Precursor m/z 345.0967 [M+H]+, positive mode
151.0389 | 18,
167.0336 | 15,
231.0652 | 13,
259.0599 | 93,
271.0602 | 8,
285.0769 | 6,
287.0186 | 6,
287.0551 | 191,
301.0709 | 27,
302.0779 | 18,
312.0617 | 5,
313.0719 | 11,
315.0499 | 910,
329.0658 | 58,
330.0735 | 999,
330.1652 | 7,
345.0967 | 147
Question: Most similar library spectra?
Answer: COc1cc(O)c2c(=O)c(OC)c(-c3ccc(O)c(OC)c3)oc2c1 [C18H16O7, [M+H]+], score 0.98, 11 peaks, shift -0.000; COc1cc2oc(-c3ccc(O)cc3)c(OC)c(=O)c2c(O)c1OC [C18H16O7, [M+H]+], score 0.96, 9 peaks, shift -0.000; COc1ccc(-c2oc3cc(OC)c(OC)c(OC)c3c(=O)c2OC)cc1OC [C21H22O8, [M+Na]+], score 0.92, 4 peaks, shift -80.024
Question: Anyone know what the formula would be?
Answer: C18H16O7
Question: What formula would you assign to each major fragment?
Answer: 330.0735 C17H14O7+; 329.0658 C17H13O7+; 315.0499 C16H11O7+; 287.0551 C15H11O6+
Question: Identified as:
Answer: Ayanin
Question: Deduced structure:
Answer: COc1cc(O)c2c(=O)c(OC)c(-c3ccc(OC)c(O)c3)oc2c1
Question: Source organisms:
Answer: Melicope semecarpifolia, Kaempferia parviflora, Heliotropium chenopodiaceum, Distemonanthus benthamianus and 3 more
Question: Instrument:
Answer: Orbitrap ID-X
Question: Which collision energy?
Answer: 45% (normalized)
